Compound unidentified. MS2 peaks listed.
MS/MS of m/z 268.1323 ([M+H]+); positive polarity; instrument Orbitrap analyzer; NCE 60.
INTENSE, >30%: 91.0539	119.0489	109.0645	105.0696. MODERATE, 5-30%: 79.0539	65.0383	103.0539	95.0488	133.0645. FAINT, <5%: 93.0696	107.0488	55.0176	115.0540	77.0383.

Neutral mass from [M+H]+: 268.1323 - 1.0073 = 267.1250 Da.
Tolerance 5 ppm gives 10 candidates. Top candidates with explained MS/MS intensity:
C12H18ClN5 -0.2 ppm, 54%
C7H15F2N7O2 -1.9 ppm, 69%
C10H14FN7O +2.4 ppm, 100%
C17H17NO2 -3.4 ppm, 100%
Tie-break: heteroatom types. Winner C17H17NO2 (-3.4 ppm, RDBE 10); runner-up C10H14FN7O needs more element kinds.
Consistent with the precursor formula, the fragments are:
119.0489 C8H7O+, loss of C9H11NO
109.0645 C7H9O+, loss of C10H9NO
105.0696 C8H9+, loss of C9H9NO2
91.0539 C7H7+, loss of C10H11NO2; benzyl/tropylium
79.0539 C6H7+, loss of C11H11NO2
Bond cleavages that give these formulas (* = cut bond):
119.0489 *C(=O)c1cccc(C)c1
91.0539 *c1cccc(C)c1
The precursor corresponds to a C17H17NO2 species with structure Cc1cccc(C(=O)NC2COc3ccccc3C2)c1.
